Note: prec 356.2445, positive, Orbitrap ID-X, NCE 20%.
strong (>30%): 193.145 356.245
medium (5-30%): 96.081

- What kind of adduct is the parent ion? [M+H]+
- Anyone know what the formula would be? C20H29N5O
- Report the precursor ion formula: C20H30N5O+
- Anyone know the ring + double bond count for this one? 9
- Please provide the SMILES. CCn1cnnc1C1CCN(CC(=O)N(c2ccccc2)C(C)C)CC1
